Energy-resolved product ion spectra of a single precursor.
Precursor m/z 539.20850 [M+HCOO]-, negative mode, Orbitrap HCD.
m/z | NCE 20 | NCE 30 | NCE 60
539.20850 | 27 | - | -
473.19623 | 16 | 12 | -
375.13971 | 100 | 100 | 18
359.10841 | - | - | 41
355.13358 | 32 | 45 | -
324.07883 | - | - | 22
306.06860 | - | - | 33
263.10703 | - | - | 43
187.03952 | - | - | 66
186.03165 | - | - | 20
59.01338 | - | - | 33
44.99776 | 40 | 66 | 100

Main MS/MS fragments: 473.19623 C26H30FO7-, 59.01338 C2H3O2-, 44.99776 CHO2-. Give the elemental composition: C26H32F2O7. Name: fluocinonide. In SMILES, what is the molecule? CC(=O)OCC(=O)C12OC(C)(C)OC1CC1C3CC(F)C4=CC(=O)C=CC4(C)C3(F)C(O)CC12C.
